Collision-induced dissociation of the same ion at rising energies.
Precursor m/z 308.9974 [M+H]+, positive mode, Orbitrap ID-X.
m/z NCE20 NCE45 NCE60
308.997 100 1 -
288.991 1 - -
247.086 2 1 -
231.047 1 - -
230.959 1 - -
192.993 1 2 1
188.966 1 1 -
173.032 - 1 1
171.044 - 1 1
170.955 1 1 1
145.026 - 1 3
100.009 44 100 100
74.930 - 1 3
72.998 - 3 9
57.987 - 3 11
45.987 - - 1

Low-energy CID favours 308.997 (C10H8F3N2O2S2+), whereas high-energy CID favours 100.009 (C3H4N2S+).
1. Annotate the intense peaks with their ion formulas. 100.009 C3H4N2S+
2. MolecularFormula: C10H7F3N2O2S2
3. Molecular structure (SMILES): O=S(=O)(Nc1nccs1)c1cccc(C(F)(F)F)c1
4. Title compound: N-(1,3-thiazol-2-yl)-3-(trifluoromethyl)benzenesulfonamide
